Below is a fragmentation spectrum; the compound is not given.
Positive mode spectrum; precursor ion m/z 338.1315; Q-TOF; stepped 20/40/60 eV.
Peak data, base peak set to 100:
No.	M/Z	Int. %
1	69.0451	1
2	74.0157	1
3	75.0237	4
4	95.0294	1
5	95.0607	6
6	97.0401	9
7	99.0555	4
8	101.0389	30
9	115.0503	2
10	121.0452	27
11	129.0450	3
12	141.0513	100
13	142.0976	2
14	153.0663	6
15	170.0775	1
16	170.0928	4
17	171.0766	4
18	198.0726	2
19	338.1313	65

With [M+H]+ as the ion type, we get M = 338.1315 - 1.0073 = 337.1242.
10 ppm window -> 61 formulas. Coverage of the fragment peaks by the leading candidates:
C16H17F2N3O3 +1.3 ppm, 100%
C11H15N9O4 -1.4 ppm, 99%
C19H16FN3O2 +4.7 ppm, 98%
Only C16H17F2N3O3 explains m/z 95.0294, assigning it to C6H4F+; C11H15N9O4 does not.
The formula C16H17F2N3O3 best accounts for the observed fragments, at +1.3 ppm and RDBE 9.
Fragment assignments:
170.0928 C7H12N3O2+, loss of C9H6F2O
153.0663 C7H9N2O2+, loss of C9H9F2NO
141.0513 C8H7F2+, loss of C8H11N3O3
121.0452 C8H6F+, loss of C8H12FN3O3
101.0389 C8H5+, loss of C8H13F2N3O3
99.0555 C4H7N2O+, loss of C12H11F2NO2
97.0401 C4H5N2O+, loss of C12H13F2NO2
95.0607 C5H7N2+, loss of C11H11F2NO3
Fragment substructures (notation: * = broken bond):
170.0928 *N1CC(OCc2nc(C)no2)C1
153.0663 *CC(C*)OCc1nc(C)no1
141.0513 *C(C)c1c(F)cccc1F
99.0555 *Cc1nc(C)no1
Structure: Cc1noc(COC2CN(C(=O)C(C)c3c(F)cccc3F)C2)n1 (C16H17F2N3O3).
